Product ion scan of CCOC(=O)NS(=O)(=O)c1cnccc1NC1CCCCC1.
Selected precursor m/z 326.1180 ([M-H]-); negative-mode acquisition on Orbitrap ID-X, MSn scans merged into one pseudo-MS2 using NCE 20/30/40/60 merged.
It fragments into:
strong at m/z 280.076 [C12H14N3O3S-], 326.117 [C14H20N3O4S-], 41.998 [CNO-].
medium at m/z 254.097 [C11H16N3O2S-].
weak at m/z 197.998 [C6H4N3O3S-].
